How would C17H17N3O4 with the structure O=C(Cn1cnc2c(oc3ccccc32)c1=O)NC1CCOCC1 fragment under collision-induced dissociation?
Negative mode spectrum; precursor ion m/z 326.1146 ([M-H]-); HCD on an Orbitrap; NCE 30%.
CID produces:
199.0505,100%|185.0349,12%|41.9981,8%|171.0557,5%|217.0610,4%
